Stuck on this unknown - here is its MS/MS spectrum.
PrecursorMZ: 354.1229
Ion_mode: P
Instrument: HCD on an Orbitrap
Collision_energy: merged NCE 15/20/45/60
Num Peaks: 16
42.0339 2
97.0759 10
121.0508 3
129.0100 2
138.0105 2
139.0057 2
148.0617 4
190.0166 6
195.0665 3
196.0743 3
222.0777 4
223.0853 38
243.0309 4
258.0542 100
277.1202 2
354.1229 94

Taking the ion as [M+H]+, the neutral mass is 354.1229 - 1.0073 = 353.1156 Da.
Searched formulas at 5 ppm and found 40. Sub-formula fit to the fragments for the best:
C17H16ClN7 +0.1 ppm, 99%
C12H13F2N9O2 -1.1 ppm, 92%
C12H21FN3O6P +1.2 ppm, 93%
C15H12FN9O +2.1 ppm, 94%
C13H17FN7O2P -2.6 ppm, 96%
Consensus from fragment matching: C17H16ClN7 (+0.1 ppm error, RDBE 13).
Annotated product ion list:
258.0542 C12H9ClN5+, loss of C5H8N2
243.0309 C11H6ClN5+, loss of C6H11N2
223.0853 C12H9N5+, loss of C5H8ClN2
222.0777 C12H8N5+, loss of C5H9ClN2
97.0759 C5H9N2+, loss of C12H8ClN5
Spectrum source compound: Cc1cc(C)n(-c2nc(Nc3ccc(Cl)cc3)c3ncn(C)c3n2)n1, C17H16ClN7.
